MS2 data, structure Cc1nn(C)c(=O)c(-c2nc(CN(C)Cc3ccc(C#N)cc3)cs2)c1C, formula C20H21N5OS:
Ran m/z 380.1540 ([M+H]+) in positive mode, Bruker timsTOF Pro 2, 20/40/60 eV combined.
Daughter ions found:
strong (>30%): 164.083 234.071 [C11H12N3OS+]
medium (5-30%): 206.076 [C10H12N3S+] 380.154 [C20H22N5OS+]
weak (<5%): 203.028 [C10H7N2OS+]
CCS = 178.1
